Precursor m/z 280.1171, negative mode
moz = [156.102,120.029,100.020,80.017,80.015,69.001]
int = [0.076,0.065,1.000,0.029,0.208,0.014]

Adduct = [M-H]-
Formula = C12H18F3NO3
Smiles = O=C(O)CC1(NC(=O)CCC(F)(F)F)CCCCC1
Name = 2-[1-(4,4,4-trifluorobutanamido)cyclohexyl]acetic acid
Instrument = Bruker timsTOF Pro 2
Collision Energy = 60 eV
Ccs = 163.0
